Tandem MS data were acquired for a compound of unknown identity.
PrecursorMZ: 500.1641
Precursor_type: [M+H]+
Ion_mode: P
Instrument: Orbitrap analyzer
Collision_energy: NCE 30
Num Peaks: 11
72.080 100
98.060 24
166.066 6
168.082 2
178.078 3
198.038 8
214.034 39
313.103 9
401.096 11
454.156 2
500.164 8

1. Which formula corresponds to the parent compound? C23H25F4N3O3S
2. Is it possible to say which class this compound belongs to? Carboxylic acids and derivatives / Amino acids, peptides, and analogues
3. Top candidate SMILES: S(=O)(=O)(NC(Cc1cccc(C(F)(F)F)c1)C(=O)N1CCCC1)c1cc(F)c2c(c1)CCNC2
4. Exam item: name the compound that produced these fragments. PFI-2
